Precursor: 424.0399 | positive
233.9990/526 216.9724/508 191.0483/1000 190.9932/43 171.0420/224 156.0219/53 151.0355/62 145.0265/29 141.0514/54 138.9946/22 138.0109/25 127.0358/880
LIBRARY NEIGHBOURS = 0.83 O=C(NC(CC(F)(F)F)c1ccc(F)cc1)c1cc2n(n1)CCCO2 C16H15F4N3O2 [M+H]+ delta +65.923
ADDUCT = [M+H]+
NEUTRAL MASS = 423.0319
CANDIDATE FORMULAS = C17H14ClF4NO3S (+1.7 ppm), C16H19Cl2NO6S (+3.8 ppm), C12H17ClF3N3O4S2 (+5.9 ppm); 274 CHNOPSFCl formulas within 10 ppm
FORMULA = C17H14ClF4NO3S
GROUPS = amide; sulfone; benzene ring; trifluoromethyl; aryl fluoride; aryl chloride
SMILES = FC(F)(F)C(C)(NC(=O)c1cc(S(C)(=O)=O)ccc1Cl)c1ccc(F)cc1
INSTRUMENT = Bruker timsTOF Pro 2
COLLISION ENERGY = 40 eV
CCS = 188.7
